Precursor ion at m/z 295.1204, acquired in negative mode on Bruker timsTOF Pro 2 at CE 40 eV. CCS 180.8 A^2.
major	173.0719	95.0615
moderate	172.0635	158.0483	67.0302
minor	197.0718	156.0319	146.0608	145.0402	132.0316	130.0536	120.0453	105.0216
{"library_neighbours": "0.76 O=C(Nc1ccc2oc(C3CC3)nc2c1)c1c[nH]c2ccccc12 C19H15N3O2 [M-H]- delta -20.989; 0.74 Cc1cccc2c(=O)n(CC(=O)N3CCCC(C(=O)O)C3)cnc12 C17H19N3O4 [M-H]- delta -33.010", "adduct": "[M-H]-", "neutral_mass": "296.1273", "formula": "C16H16N4O2", "precursor_ion": "C16H15N4O2-", "fragments": "173.0719 C10H9N2O-; 172.0635 C10H8N2O-; 158.0483 C9H6N2O-; 95.0615 C5H7N2-; 67.0302 C3H3N2-", "groups": "amide, benzene ring, pyrazole", "smiles": "CCn1cc(C(=O)Nc2ccc3nc(C4CC4)oc3c2)cn1"}
